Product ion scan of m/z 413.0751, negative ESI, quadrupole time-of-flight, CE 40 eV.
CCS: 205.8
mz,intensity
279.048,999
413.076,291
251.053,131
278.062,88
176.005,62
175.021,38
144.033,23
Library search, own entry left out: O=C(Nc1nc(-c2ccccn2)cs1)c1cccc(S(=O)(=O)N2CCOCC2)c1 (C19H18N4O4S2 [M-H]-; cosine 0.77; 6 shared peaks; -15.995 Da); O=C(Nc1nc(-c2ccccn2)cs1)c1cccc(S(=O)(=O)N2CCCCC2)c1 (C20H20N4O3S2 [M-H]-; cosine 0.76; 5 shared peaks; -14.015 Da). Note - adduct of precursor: [M-H]-. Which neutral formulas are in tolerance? C19H18N4O3S2 (+0.8 ppm), C17H9F3N8O2 (+5.6 ppm), C14H16F2N8OS2 (-7.9 ppm); 268 CHNOPSFCl formulas within 10 ppm. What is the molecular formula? C19H18N4O3S2. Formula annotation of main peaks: 176.005 C8H4N2OS-. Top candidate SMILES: O=C(Nc1nc(-c2ccccn2)cs1)c1ccc(S(=O)(=O)N2CCCC2)cc1.
